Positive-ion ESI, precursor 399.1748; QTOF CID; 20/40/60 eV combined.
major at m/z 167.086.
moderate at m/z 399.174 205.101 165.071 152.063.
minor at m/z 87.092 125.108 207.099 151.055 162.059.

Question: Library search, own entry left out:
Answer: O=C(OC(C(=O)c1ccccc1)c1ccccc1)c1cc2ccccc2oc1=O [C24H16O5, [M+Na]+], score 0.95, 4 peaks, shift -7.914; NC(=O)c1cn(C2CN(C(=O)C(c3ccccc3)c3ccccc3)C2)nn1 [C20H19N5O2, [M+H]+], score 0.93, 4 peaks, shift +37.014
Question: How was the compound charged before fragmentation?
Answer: [M+H]+
Question: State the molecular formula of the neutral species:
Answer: C22H26N2O3S
Question: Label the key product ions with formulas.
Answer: 167.086 C13H11+, 165.071 C13H9+, 87.092 C4H11N2+
Question: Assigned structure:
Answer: O=C(C(c1ccccc1)c1ccccc1)N1CCN(C2CCS(=O)(=O)C2)CC1
